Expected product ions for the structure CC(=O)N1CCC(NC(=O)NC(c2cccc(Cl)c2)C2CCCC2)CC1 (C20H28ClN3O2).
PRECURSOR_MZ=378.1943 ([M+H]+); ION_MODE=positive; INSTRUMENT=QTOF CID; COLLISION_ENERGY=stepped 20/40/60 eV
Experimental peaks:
[
79.0544   2 C6H7+
81.0702   11 C6H9+
84.0809   49 C5H10N+
89.0386   4 C7H5+
115.0545   3 C9H7+
116.0616   3 C9H8+
125.0155   100 C7H6Cl+
126.0916   36 C7H12NO+
127.0872   32 C6H11N2O+
143.1182   38 C7H15N2O+
151.0312   9 C9H8Cl+
169.0975   77 C8H13N2O2+
186.1240   61 C8H16N3O2+
193.0782   38 C12H14Cl+
378.1934   4 C20H29ClN3O2+
]
CCS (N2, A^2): 189.1
